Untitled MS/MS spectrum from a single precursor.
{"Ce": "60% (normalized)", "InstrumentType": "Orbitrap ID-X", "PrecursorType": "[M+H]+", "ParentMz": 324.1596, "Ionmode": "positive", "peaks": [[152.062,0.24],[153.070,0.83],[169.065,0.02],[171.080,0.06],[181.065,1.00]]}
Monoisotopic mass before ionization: 323.1521. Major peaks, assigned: 181.065 C13H9O+; 153.070 C12H9+; 152.062 C12H8+. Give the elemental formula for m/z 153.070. C12H9+. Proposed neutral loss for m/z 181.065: C7H13NO2. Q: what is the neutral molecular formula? C20H21NO3. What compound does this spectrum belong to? ethyl 1-([1,1'-biphenyl]-4-ylcarbonyl)-2-pyrrolidinecarboxylate. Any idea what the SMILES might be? CCOC(=O)C1CCCN1C(=O)c1ccc(-c2ccccc2)cc1.
